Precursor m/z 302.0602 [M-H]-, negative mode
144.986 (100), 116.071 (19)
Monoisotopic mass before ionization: 303.0674
What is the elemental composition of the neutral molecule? C13H15ClFNO4
Determine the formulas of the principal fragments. 116.071 C5H10NO2-
Functional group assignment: carboxylic acid, amide, benzene ring, aryl fluoride, aryl chloride
Tentative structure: CN(CCCC(=O)O)C(=O)COc1ccc(F)cc1Cl
Which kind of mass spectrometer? Orbitrap ID-X
Which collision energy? 30% (normalized)
